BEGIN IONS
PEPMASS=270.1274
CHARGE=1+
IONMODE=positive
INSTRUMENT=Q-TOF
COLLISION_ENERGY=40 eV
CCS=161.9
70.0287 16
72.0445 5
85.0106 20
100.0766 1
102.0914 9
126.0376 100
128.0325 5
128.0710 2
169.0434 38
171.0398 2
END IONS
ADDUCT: [M+H]+
FRAGMENTS: 169.0434 C7H9N2OS+; 126.0376 C6H8NS+; 70.0287 C3H4NO+
FORMULA: C12H19N3O2S
SMILES: Cc1nc(CCNC(=O)N2CCOCC2C)cs1
